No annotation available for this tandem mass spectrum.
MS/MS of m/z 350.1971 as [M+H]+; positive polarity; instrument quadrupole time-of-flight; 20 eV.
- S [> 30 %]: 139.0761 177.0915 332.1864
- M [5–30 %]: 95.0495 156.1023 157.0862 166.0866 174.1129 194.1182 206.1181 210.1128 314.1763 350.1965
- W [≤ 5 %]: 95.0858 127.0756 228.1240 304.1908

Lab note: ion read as [M+H]+, so M = 350.1971 - 1.0073 = 349.1898 Da.
Only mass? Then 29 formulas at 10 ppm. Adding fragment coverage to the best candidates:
C12H27N7O3S +0.6 ppm, 81%
C19H27NO5 +2.6 ppm, 98%
C13H28N5O4P +5.5 ppm, 79%
Top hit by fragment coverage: C19H27NO5 [+2.6 ppm, RDBE 7]
Interpretation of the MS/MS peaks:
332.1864 C19H26NO4+, loss of water (H2O)
206.1181 C12H16NO2+, loss of C7H12O3
177.0915 C11H13O2+, loss of C8H15NO3
139.0761 C8H11O2+, loss of C11H17NO3
95.0495 C6H7O+, loss of C13H21NO4
Cleaved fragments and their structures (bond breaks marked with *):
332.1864 *C(=O)C(CNC(=O)CCOc1cccc(C)c1C)C1CCOCC1
206.1181 *CNC(=O)CCOc1cccc(C)c1C
177.0915 *C(=O)CCOc1cccc(C)c1C
139.0761 *CC(C(*)=O)C1CCOCC1
Answer: C19H27NO5, OC(=O)C(CNC(=O)CCOc1cccc(C)c1C)C1CCOCC1
